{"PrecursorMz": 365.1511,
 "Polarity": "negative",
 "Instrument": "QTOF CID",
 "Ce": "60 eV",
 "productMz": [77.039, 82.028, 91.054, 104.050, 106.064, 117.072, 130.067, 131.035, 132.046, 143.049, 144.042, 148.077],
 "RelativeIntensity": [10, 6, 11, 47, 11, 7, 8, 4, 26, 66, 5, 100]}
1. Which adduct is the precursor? [M-H]-
2. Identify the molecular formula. C21H22N2O4
3. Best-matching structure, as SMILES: CC(=O)N1CCc2ccccc2C1CC(=O)NCc1cccc(C(=O)O)c1
